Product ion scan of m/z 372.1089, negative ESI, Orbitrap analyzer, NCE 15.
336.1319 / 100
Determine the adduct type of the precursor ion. [M+Cl]-. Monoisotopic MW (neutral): 337.1395. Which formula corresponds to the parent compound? C15H23N5S2. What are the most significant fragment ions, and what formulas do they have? 336.1319 C15H22N5S2-. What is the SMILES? Cc1cn2nc(NCC3(N4CCSCC4)CCCC3)sc2n1.
